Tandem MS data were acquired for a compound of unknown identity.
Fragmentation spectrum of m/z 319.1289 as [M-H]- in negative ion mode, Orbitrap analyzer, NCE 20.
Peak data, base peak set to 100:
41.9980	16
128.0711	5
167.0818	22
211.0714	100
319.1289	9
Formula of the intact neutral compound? C16H20N2O5. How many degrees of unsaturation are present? 8. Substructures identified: carboxylic acid, amide, carbamate, benzene ring, pyrrolidine. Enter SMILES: CC1(C(=O)O)CCCN1C(=O)CNC(=O)OCc1ccccc1.
